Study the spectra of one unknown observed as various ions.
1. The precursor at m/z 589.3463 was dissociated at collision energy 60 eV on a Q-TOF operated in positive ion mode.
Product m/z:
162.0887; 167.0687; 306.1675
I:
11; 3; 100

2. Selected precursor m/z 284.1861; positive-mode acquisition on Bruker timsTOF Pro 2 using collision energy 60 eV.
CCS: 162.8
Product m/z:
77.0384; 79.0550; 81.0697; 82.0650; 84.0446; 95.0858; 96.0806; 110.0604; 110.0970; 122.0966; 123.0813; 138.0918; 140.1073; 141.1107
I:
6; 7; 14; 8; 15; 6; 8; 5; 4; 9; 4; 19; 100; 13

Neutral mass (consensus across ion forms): 283.1785 from 589.3463 as [2M+Na]+, 283.1788 from 284.1861 as [M+H]+
Q: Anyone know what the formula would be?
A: C15H25NO4
Q: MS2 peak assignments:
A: from the [M+H]+ precursor, 140.1073 C8H14NO+, 138.0918 C8H12NO+, 122.0966 C8H12N+, 84.0446 C4H6NO+, 81.0697 C6H9+
Q: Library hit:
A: 3-{1-[2-(cyclopropylmethoxy)propanoyl]piperidin-2-yl}propanoic acid
Q: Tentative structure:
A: C(C)(OCC1CC1)C(=O)N1CCCCC1CCC(=O)O
